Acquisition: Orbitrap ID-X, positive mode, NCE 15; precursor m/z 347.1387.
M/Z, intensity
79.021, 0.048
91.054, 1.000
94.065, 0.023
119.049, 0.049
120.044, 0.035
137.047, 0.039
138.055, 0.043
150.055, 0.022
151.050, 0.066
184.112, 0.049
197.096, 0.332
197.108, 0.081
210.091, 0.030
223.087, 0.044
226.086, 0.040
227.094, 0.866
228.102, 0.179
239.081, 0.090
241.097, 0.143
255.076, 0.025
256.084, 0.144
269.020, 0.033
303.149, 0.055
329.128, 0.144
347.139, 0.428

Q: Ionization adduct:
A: [M+H]+
Q: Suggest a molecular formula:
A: C21H18N2O3
Q: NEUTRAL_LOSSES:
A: H2O (water) to 329.128, CO2 (carbon dioxide) to 303.149
Q: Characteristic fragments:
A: 91.054 = benzyl/tropylium
Q: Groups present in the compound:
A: carboxylic acid, aniline nitrogen, benzene ring
Q: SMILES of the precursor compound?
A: O=C(O)c1ccccc1NN=Cc1ccccc1OCc1ccccc1
